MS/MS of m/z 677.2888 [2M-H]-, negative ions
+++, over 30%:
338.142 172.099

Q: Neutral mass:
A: 339.1482
Q: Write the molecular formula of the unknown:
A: C17H22FNO5
Q: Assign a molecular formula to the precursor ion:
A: C34H43F2N2O10-
Q: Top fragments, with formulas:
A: 172.099 C8H14NO3-
Q: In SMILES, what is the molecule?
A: COc1ccc(CC(=O)NCC(C(=O)O)C2CCOCC2)cc1F
Q: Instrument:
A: Bruker timsTOF Pro 2
Q: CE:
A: stepped 20/40/60 eV
Q: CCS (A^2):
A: 249.3
